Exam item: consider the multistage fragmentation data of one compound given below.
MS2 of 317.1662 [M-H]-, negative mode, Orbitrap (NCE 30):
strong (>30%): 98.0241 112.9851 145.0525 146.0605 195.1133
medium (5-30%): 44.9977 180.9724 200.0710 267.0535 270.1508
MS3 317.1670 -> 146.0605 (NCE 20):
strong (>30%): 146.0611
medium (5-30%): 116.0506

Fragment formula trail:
C18H22FN2O2- -(C9H14FNO)-> C9H8NO-
formula	C18H23FN2O2
smiles	Cc1cccc(F)c1CNC(=O)C1CC(=O)N(C2CCCC2)C1
